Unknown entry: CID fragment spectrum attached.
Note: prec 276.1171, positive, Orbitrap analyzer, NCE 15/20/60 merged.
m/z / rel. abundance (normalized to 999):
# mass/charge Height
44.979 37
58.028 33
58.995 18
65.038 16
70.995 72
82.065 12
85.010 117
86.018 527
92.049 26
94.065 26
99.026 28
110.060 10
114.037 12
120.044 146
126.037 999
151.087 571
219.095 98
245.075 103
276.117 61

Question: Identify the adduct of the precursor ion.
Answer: [M+H]+
Question: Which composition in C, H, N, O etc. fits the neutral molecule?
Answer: C14H17N3OS
Question: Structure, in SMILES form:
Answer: CNC(=O)c1ccc(NCc2nc(C)c(C)s2)cc1
